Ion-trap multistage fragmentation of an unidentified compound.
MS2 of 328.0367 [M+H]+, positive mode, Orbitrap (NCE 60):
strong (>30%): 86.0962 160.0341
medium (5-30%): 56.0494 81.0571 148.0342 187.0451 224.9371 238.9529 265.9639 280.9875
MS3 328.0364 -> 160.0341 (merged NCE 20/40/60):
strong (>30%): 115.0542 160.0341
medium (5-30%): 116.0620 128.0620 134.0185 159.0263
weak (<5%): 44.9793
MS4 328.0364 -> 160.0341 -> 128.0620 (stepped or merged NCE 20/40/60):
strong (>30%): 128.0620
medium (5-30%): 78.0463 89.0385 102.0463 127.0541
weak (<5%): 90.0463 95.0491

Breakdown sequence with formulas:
C14H19BrNOS+ -(C4H11BrNO)-> C10H8S+ -(S)-> C10H8+
1. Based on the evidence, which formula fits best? C14H18BrNOS
2. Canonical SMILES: CCN(CC)CC(O)c1cc2cc(Br)ccc2s1
